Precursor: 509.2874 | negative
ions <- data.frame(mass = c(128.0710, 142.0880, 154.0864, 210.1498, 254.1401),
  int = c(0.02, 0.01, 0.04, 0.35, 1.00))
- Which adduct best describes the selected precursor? [2M-H]-
- State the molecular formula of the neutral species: C13H21NO4
- MS2 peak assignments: 254.1401 C13H20NO4-; 210.1498 C12H20NO2-; 154.0864 C8H12NO2-
- Rings/DBs: 4
- Notes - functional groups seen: carboxylic acid, amide, piperidine
- Give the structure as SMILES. C1CCOCC1C(=O)N1CC(C(=O)O)CCC1C
- What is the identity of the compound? 6-methyl-1-(oxane-3-carbonyl)piperidine-3-carboxylic acid
- Instrument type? Bruker timsTOF Pro 2
- Collision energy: stepped 20/40/60 eV
- CCS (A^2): 225.7
